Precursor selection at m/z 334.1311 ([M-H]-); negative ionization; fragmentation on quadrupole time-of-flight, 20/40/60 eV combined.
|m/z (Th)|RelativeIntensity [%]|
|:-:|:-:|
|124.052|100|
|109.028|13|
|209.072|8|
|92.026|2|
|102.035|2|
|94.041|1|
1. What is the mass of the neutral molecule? 335.1382
2. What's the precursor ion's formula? C18H16N5O2-
3. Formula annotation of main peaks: 209.072 C13H9N2O-, 124.052 C5H6N3O-
4. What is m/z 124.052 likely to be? C5H6N3O-
5. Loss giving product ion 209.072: C5H7N3O
6. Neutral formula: C18H17N5O2
7. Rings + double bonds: 13
8. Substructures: methoxy, urea, benzene ring, pyridine, pyrimidine
9. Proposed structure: COc1nccc(NC(=O)NC(c2ccccc2)c2ccncc2)n1
10. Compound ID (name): 3-(2-methoxypyrimidin-4-yl)-1-[phenyl(pyridin-4-yl)methyl]urea
